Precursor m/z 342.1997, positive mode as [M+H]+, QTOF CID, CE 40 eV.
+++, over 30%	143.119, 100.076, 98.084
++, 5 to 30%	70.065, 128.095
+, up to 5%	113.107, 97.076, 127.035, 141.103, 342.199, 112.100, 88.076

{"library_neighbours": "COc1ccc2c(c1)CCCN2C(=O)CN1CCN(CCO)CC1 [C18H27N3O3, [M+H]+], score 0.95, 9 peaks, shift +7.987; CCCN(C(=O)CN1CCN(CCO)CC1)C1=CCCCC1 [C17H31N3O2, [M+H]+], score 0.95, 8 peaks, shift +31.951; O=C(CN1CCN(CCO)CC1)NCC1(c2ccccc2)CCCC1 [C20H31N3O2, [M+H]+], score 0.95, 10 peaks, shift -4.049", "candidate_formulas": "C17H25F2N3O2 (+2.8 ppm), C22H28ClN (+4.1 ppm), C12H23F4N7 (-7.9 ppm); 30 CHNOPSFCl formulas within 10 ppm", "formula": "C17H25F2N3O2", "fragments": "143.119 C7H15N2O+; 128.095 C6H12N2O+; 113.107 C6H13N2+; 100.076 C5H10NO+; 98.084 C5H10N2+; 97.076 C5H9N2+; 70.065 C4H8N+", "rdbe": "6", "smiles": "CC(Cc1c(F)cccc1F)NC(=O)CN1CCN(CCO)CC1"}
